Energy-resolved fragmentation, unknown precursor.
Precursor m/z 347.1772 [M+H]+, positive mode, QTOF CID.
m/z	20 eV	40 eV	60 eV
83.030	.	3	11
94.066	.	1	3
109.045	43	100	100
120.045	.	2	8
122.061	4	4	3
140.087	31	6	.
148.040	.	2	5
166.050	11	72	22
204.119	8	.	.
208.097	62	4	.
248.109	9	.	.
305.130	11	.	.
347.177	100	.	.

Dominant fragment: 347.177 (C19H24FN2O3+) at low energy, 109.045 (C7H6F+) at high energy.
MS2 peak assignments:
305.130 C16H18FN2O3+, 208.097 C11H14NO3+, 166.050 C8H8NO3+, 140.087 C8H11FN+, 109.045 C7H6F+
Formula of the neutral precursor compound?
C19H23FN2O3
SMILES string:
Cc1[nH]c(C(=O)N(C)Cc2ccccc2F)c(C)c1C(=O)OC(C)C
Compound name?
propan-2-yl 5-{[(2-fluorophenyl)methyl](methyl)carbamoyl}-2,4-dimethyl-1H-pyrrole-3-carboxylate
